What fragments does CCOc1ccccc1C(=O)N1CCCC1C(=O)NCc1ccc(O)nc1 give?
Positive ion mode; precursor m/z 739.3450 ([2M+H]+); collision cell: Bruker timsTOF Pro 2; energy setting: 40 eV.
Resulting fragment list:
30-100% at m/z 246.1127 [C14H16NO3+], 263.1394 [C14H19N2O3+], 218.1181 [C13H16NO2+], 149.0591 [C9H9O2+].
5-30% at m/z 219.1161.
0-5% at m/z 121.0299 [C7H5O2+], 264.1367.
CCS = 254.5
